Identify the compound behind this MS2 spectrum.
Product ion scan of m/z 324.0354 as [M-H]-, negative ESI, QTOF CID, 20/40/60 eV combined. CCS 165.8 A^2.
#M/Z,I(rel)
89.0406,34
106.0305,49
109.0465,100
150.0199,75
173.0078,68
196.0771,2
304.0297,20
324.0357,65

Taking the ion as [M-H]-, the neutral mass is 324.0354 + 1.0073 = 325.0427 Da.
For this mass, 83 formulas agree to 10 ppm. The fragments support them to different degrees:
C11H13F2NO6S -1.5 ppm, 100%
C14H12FNO5S +2.0 ppm, 100%
C12H14F3NO2S2 +2.7 ppm, 100%
Fragment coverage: C14H12FNO5S equals C11H13F2NO6S. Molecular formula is C14H12FNO5S (+2.0 ppm, RDBE 9).
So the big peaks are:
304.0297 C14H10NO5S-, loss of hydrogen fluoride (FH)
173.0078 C7H6FO2S-, loss of C7H5NO3
150.0199 C7H4NO3-, loss of C7H7FO2S
109.0465 C7H6F-, loss of C7H5NO5S
Fragment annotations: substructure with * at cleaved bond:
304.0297 *c1cccc(C)c1S(=O)(=O)Nc1ccc(C(=O)O)cc1O
173.0078 *S(=O)(=O)c1c(C)cccc1F
150.0199 *Nc1ccc(C(=O)O)cc1O
109.0465 *c1c(C)cccc1F
With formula C14H12FNO5S, the structure that explains the spectrum is Cc1cccc(F)c1S(=O)(=O)Nc1ccc(C(=O)O)cc1O.
